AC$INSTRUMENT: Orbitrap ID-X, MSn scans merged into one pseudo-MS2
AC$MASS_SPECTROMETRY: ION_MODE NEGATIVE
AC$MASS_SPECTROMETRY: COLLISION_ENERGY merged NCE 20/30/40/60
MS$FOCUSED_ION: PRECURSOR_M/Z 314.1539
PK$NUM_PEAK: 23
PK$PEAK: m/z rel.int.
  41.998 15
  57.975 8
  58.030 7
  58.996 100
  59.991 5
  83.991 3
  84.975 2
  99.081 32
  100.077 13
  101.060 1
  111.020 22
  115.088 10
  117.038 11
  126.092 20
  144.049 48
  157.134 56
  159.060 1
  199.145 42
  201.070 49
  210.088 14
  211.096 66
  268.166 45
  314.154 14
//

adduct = [M-H]-
formula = C14H25N3O3S
smiles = CC(=O)NCCCNC(=O)C1CSCN1C(=O)C(C)(C)C
